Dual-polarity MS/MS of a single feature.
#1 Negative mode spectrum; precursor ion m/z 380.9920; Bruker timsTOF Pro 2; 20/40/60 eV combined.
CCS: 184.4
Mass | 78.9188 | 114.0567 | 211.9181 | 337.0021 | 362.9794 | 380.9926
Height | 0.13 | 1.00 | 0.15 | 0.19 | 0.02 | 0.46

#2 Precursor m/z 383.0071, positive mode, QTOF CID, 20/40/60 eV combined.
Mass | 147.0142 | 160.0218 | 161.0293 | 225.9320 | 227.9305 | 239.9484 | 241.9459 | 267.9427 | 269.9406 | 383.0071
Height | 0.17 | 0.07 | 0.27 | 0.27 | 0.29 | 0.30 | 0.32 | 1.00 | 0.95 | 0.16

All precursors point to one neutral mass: 381.9993 from 380.9920 as [M-H]-, 381.9998 from 383.0071 as [M+H]+.
1. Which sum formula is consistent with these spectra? C15H15BrN2O3S
2. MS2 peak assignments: from the [M-H]- precursor, 337.0021 C14H14BrN2OS-, 211.9181 C7H3BrNS-, 114.0567 C5H8NO2-, 78.9188 Br-
3. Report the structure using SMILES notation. O=C(O)C1CCCN1C(=O)CCc1nc2cc(Br)ccc2s1
4. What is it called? (2R)-1-[3-(5-bromo-1,3-benzothiazol-2-yl)propanoyl]pyrrolidine-2-carboxylic acid
